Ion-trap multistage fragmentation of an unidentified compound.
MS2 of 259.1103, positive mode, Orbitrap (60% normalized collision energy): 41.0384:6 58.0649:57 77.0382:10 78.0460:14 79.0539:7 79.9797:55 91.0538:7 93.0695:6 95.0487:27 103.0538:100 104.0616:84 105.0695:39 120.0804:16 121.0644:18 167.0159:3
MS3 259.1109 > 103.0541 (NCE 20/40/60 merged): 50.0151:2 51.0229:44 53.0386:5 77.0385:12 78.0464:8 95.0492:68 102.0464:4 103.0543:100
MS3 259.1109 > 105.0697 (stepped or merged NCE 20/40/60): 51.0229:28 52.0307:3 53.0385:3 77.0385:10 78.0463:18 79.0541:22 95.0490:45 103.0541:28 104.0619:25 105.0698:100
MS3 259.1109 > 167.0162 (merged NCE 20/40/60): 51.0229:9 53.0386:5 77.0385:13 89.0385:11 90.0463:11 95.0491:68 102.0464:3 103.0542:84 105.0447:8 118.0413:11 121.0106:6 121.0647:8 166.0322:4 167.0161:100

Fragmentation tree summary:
C11H19N2O3S+ -(C3H12N2O3S)-> C8H7+
C11H19N2O3S+ -(C3H10N2O3S)-> C8H9+
C11H19N2O3S+ -(C3H12N2O)-> C8H7O2S+
1. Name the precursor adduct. [M+H]+
2. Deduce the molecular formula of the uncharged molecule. C11H18N2O3S
3. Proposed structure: CC(O)CNC(C)c1cccc(S(N)(=O)=O)c1
4. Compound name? 3-[1-(2-hydroxypropylamino)ethyl]benzenesulfonamide
